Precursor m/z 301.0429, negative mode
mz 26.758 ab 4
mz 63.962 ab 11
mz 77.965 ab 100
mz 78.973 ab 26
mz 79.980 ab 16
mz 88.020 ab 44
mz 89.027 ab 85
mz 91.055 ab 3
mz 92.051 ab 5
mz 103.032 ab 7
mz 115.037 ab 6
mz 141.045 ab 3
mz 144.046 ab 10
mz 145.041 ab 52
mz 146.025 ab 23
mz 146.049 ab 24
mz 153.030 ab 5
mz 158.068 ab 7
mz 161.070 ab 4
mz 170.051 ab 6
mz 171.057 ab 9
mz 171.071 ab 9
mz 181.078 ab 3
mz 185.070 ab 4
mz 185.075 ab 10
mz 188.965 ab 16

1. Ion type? [M-H]-
2. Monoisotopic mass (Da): 302.0492
3. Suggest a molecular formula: C12H15ClN2O3S
4. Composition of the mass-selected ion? C12H14ClN2O3S-
5. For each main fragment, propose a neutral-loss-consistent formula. 144.046 C9H6NO-; 79.980 H2NO2S-; 78.973 HNO2S-; 77.965 NO2S-; 63.962 O2S-
6. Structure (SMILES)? C=C(C)CN(C)C(=O)c1ccc(S(N)(=O)=O)cc1Cl
7. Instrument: Bruker timsTOF Pro 2
8. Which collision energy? 60 eV
9. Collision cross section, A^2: 170.9
